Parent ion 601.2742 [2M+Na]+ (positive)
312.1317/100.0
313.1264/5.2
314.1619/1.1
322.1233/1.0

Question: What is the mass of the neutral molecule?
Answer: 289.1426
Question: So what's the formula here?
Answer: C15H19N3O3
Question: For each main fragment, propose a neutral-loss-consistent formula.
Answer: 312.1317 C15H19N3NaO3+
Question: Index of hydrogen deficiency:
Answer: 8
Question: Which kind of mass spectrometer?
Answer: Bruker timsTOF Pro 2
Question: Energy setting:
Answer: 20/40/60 eV combined
Question: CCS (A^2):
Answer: 239.1
